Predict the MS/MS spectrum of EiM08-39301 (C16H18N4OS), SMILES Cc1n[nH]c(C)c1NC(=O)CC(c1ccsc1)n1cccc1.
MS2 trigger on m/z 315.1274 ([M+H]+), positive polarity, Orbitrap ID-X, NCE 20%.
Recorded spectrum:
HIGH: 111.0261 [C6H7S+]	138.0661 [C6H8N3O+]	248.0852 [C12H14N3OS+]. MID: 162.0371 [C9H8NS+]	206.0746 [C10H12N3S+]. LOW: 110.0712 [C5H8N3+]	112.0868 [C5H10N3+]	137.0056 [C7H5OS+].
